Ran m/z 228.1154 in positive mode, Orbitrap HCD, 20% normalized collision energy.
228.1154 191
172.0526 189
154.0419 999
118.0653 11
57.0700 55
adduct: [M+H]+
formula: C12H18ClNO
fragments: 172.0526 C8H11ClNO+, 154.0419 C8H9ClN+, 57.0700 C4H9+
diagnostic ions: 57.0700 = butyl cation
class: Benzene and substituted derivatives / Halobenzenes
groups: alcohol; secondary amine; benzene ring; aryl chloride
smiles: CC(C)(C)NCC(O)c1ccccc1Cl
